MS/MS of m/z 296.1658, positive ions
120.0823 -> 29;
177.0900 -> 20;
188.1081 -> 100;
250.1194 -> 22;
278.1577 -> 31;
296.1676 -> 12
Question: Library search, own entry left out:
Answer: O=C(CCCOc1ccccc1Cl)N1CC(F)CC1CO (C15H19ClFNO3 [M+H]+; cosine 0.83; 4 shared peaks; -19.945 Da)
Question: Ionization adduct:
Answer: [M+H]+
Question: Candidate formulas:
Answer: C16H22FNO3 (+0.5 ppm), C12H21N7S (+2.1 ppm), C11H23ClFN5O (+3.4 ppm), C10H23FN5O2P (+4.0 ppm); 18 CHNOPSFCl formulas within 10 ppm
Question: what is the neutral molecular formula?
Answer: C16H22FNO3
Question: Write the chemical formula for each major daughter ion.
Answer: 278.1577 C16H21FNO2+, 188.1081 C9H15FNO2+, 120.0823 C5H11FNO+
Question: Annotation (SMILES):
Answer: Cc1ccc(OCCCC(=O)N2CC(F)CC2CO)cc1
Question: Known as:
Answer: 1-[4-fluoro-2-(hydroxymethyl)pyrrolidin-1-yl]-4-(4-methylphenoxy)butan-1-one
Question: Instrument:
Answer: Bruker timsTOF Pro 2
Question: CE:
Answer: 20 eV
Question: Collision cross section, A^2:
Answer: 163.3
